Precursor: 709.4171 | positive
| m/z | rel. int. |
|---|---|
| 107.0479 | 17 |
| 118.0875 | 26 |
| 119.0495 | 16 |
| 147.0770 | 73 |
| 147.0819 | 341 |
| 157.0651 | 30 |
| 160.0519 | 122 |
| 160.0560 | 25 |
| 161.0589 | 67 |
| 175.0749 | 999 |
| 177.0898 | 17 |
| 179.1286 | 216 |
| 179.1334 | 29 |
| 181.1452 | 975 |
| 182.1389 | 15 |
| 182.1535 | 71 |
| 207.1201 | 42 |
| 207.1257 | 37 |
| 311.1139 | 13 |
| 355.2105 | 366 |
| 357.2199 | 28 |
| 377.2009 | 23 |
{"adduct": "[2M+H]+", "neutral_mass": "354.2056", "formula": "C20H26N4O2", "groups": "amide; methoxy; benzene ring; piperidine", "smiles": "CCc1nc(C2CCN(C(=O)C3CC3c3ccc(OC)cc3)CC2)n[nH]1", "instrument": "Bruker timsTOF Pro 2", "collision_energy": "60 eV", "ccs": "272.8"}
